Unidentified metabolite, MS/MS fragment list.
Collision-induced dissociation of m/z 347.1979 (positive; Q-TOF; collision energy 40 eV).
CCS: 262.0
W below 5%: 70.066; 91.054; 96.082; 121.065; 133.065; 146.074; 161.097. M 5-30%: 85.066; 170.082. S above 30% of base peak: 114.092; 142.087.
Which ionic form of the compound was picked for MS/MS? [M+H]+
What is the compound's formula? C19H26N2O4
Connectivity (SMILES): COc1cccc(C2(CNC(=O)CN3CCCCC(O)C3=O)CC2)c1
